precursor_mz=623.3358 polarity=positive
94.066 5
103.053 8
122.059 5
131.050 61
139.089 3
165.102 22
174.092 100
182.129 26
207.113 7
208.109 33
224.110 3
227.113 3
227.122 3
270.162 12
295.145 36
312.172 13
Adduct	[2M+H]+
Formula	C18H21N3O2
Precursor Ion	C36H43N6O4+
Smiles	Cn1ccc(CN2CCNC(=O)CC2c2ccccc2)cc1=O
Instrument	Bruker timsTOF Pro 2
Collision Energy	60 eV
Ccs	240.2
